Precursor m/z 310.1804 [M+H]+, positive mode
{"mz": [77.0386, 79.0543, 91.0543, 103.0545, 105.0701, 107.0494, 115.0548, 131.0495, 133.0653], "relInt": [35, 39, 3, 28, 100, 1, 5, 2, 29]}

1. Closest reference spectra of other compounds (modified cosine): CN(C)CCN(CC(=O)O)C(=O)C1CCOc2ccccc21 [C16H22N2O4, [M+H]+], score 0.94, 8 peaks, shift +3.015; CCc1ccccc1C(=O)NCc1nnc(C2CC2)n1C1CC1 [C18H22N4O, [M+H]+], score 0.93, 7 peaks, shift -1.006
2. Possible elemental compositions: C20H23NO2 (+0.8 ppm), C17H24FNO3 (-2.9 ppm), C16H19N7 (+9.5 ppm); 22 CHNOPSFCl formulas within 10 ppm
3. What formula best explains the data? C20H23NO2
4. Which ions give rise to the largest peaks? 105.0701 C8H9+, 79.0543 C6H7+, 77.0386 C6H5+
5. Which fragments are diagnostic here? 91.0543 = benzyl/tropylium; 77.0386 = phenyl
6. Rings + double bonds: 10
7. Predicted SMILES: c1ccc(C2CC2NC(=O)c2ccc(C)c(C)c2)cc1OCC
8. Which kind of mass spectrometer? Bruker timsTOF Pro 2
9. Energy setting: 60 eV
10. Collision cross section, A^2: 182.1
